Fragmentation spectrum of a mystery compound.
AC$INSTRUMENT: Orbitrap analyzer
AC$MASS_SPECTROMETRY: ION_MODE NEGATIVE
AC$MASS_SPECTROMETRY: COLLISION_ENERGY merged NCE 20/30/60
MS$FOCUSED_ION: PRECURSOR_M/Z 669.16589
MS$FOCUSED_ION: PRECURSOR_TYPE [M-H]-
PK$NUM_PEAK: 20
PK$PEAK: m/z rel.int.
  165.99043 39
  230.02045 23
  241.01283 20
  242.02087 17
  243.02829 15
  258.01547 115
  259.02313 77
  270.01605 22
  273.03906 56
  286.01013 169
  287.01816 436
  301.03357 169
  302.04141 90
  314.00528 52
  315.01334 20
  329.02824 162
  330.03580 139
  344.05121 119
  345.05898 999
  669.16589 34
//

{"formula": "C29H34O18", "class": "Phenylpropanoids and polyketides > Flavonoids > Flavonoid glycosides", "np_class": "Shikimates and Phenylpropanoids / Flavonoids", "smiles": "COc1cc(-c2oc3cc(O)c(OC)c(O)c3c(=O)c2OC2OC(COC3OC(CO)C(O)C(O)C3O)C(O)C(O)C2O)ccc1O", "name": "Spinacetin 3-gentiobioside"}
